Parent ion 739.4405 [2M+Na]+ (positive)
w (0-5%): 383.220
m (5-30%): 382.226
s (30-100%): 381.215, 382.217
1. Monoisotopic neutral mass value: 358.2256
2. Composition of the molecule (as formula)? C21H30N2O3
3. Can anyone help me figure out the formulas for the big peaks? 381.215 C21H30N2NaO3+
4. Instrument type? Bruker timsTOF Pro 2
5. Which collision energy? 20 eV
6. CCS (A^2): 283.2
